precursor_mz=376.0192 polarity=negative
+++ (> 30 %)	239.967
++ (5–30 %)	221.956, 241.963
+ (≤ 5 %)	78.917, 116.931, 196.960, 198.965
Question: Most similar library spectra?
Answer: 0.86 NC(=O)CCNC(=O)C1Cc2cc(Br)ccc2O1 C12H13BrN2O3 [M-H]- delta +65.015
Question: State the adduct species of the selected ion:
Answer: [M-H]-
Question: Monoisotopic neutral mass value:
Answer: 377.0263
Question: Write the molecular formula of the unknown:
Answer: C17H16BrNO4
Question: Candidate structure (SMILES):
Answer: COc1cc(CNC(=O)C2Cc3cc(Br)ccc3O2)ccc1O
Question: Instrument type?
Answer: Bruker timsTOF Pro 2
Question: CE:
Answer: 20/40/60 eV combined
Question: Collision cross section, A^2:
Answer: 176.7
